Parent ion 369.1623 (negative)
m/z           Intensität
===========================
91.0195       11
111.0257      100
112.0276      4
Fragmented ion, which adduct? [M-H]-. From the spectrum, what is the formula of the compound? C21H23FN2O3. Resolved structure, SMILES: O=C(CCCOc1ccc(F)cc1)Nc1ccc(C(=O)N2CCCC2)cc1. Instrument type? Bruker timsTOF Pro 2. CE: 60 eV. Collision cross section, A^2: 199.7.
